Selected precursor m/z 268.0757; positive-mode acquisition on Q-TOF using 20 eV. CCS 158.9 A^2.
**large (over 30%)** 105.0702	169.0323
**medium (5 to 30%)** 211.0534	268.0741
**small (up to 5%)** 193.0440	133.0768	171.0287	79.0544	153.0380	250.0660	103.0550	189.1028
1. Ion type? [M+H]+
2. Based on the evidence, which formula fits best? C11H13N3O3S
3. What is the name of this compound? 3-ethyl-N-(4-methyl-1,2,5-oxadiazol-3-yl)benzene-1-sulfonamide
4. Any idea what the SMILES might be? CCc1cccc(S(=O)(=O)Nc2nonc2C)c1
